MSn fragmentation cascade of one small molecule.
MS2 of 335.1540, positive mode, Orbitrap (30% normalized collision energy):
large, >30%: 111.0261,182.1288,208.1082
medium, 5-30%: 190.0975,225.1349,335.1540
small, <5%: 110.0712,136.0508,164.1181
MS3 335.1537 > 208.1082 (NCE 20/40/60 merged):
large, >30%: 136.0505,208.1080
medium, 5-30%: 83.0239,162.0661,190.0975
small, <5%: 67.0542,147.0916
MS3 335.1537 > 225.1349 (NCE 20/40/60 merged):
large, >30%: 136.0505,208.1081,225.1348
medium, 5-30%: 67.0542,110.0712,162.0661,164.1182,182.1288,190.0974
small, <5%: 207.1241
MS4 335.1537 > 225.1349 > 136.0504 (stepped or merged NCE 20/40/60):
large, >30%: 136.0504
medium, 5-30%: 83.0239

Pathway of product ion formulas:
C16H23N4O2S+ -(C6H9NS)-> C10H14N3O2+
C16H23N4O2S+ -(C6H6S)-> C10H17N4O2+ -(C4H11NO)-> C6H6N3O+
1. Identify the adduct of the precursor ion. [M+H]+
2. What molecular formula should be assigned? C16H22N4O2S
3. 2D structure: CC(NC(=O)Nc1cc(C2CCCOC2)nn1C)c1cccs1
